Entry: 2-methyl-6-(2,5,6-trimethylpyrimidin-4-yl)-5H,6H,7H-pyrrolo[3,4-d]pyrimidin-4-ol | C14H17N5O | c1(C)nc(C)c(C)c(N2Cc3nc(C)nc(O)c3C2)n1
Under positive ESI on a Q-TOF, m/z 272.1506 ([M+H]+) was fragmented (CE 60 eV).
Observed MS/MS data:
80.0505 42
94.0663 30
107.0610 86 C6H7N2+
118.0658 33
121.0769 65 C7H9N2+
122.0835 61 C7H10N2+
145.0770 37 C9H9N2+
148.0878 100 C8H10N3+
171.0798 36
186.1031 28
199.0753 34
215.0927 34
